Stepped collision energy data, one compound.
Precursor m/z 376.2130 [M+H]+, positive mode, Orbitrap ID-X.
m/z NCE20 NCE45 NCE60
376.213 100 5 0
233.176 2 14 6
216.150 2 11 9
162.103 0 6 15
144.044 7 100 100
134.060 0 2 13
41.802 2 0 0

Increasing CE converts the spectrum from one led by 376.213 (C22H26N5O+) to one led by 144.044 (C9H6NO+).
{"fragments": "233.176 C13H21N4+, 216.150 C13H18N3+, 162.103 C9H12N3+, 144.044 C9H6NO+", "formula": "C22H25N5O", "smiles": "O=C(NC1CCN(c2cc3c(nn2)CCCC3)CC1)c1cccc2[nH]ccc12"}
